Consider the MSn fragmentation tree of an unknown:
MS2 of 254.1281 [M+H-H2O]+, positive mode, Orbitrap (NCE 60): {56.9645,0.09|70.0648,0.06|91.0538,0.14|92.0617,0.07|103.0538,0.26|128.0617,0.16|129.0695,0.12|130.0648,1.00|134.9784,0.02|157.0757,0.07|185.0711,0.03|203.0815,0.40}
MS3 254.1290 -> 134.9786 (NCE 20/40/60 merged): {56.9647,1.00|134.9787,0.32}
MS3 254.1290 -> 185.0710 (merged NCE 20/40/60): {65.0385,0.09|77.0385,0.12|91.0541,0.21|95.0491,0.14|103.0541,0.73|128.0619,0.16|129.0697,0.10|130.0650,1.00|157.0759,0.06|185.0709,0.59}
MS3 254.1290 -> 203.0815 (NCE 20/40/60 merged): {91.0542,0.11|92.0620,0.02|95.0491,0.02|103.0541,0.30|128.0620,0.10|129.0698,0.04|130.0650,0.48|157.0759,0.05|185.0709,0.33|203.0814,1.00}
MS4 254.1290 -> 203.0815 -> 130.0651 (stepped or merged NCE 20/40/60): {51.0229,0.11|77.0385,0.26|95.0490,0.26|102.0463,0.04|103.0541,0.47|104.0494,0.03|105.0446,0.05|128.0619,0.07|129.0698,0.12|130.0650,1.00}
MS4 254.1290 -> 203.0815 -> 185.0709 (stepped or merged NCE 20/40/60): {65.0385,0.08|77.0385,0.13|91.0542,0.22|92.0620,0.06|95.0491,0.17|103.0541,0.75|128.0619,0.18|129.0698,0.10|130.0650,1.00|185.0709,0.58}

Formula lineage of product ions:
C15H16N3O+ -(C4H7N)-> C11H9N2O+
Which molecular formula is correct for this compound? C15H17N3O2. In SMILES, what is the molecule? Cc1ccc(-c2cc(C(=O)NC3(CO)CC3)[nH]n2)cc1.
